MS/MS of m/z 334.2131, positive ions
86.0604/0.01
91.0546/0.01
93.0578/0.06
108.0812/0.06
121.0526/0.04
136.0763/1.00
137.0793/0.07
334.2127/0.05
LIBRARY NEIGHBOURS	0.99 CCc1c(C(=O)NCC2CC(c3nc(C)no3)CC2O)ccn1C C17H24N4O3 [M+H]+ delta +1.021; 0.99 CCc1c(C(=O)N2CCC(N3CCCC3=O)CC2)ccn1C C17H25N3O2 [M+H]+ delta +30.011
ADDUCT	[M+H]+
FORMULA	C18H27N3O3
PRECURSOR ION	C18H28N3O3+
FRAGMENTS	136.0763 C8H10NO+, 121.0526 C7H7NO+, 108.0812 C7H10N+, 93.0578 C6H7N+
GROUPS	amide; piperidine
SMILES	CCc1c(C(=O)N2CCC(C3CCC(C(N)=O)O3)CC2)ccn1C
INSTRUMENT	Bruker timsTOF Pro 2
COLLISION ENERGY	20/40/60 eV combined
CCS	175.9
